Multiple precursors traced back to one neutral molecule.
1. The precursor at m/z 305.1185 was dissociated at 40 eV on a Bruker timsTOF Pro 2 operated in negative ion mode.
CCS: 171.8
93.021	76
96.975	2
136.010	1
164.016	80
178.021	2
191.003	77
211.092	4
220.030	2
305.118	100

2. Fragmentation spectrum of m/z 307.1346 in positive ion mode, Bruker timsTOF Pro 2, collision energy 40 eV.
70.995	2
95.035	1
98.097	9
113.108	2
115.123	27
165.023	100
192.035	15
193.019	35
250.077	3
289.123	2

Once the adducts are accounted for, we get 306.1258 from 305.1185 as [M-H]-; 306.1273 from 307.1346 as [M+H]+.
- Molecular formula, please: C13H18N6OS
- Can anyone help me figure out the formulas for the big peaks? from the [M-H]- precursor, 191.003 C7H3N4OS-, 164.016 C8H6NOS-
- Structure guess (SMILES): CC1CN(C(=O)Cc2csc(-c3nnc[nH]3)n2)CC(C)N1
